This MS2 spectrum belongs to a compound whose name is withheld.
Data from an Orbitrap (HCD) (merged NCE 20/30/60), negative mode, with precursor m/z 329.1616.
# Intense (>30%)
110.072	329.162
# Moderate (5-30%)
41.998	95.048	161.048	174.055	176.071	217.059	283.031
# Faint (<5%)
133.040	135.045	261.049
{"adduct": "[M-H]-", "formula": "C17H22N4O3", "groups": "methoxy, urea, benzene ring, pyrazole", "smiles": "COc1cc2c(cc1OC)CN(C(=O)Nc1cc(C)nn1C)CC2"}
